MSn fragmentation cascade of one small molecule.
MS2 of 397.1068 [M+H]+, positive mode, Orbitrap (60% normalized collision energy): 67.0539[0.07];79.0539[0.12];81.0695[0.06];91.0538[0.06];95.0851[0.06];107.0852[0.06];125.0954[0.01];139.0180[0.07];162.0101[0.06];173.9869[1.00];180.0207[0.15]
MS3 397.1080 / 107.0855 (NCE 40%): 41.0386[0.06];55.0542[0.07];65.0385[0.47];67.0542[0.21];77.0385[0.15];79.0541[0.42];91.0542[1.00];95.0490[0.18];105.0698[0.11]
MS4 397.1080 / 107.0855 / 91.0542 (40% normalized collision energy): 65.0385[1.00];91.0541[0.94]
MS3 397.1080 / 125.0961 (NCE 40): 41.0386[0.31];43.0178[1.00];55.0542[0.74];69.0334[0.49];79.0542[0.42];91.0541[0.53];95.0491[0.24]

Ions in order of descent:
C19H23Cl2N2O3+, minus C11H12Cl2N2O3 gives C8H11+, minus CH4 gives C7H7+
C19H23Cl2N2O3+, minus C11H10Cl2N2O2 gives C8H13O+
1. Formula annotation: C19H22Cl2N2O3
2. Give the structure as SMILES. O=C(C1CC(=O)N(c2cc(Cl)cc(Cl)c2)C1)N1CC(C2CCOCC2)C1
